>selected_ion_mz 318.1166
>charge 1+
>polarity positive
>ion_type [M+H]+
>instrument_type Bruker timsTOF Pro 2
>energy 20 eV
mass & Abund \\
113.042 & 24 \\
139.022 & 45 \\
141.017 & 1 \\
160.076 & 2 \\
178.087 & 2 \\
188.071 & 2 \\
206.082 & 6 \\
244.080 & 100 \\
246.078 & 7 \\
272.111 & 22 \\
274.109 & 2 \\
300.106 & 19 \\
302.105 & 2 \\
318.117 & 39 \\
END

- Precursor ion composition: C17H20NO3S+
- Which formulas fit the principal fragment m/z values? 244.080 C14H14NOS+; 139.022 C7H7OS+; 113.042 C6H9S+
- Elemental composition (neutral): C17H19NO3S
- Top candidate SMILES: Cc1scc(C(=O)Nc2ccc(CC(C)C(=O)O)cc2)c1C
